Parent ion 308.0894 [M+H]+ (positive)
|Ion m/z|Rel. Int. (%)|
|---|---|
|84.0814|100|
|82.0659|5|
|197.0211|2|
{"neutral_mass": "307.0813", "formula": "C14H17N3OS2", "precursor_ion": "C14H18N3OS2+", "smiles": "Cc1ccc(-c2csc(NC(=O)C3CCCN3C)n2)s1", "name": "1-methyl-N-[4-(5-methylthiophen-2-yl)-1,3-thiazol-2-yl]pyrrolidine-2-carboxamide", "instrument": "Bruker timsTOF Pro 2", "collision_energy": "40 eV", "ccs": "175.0"}
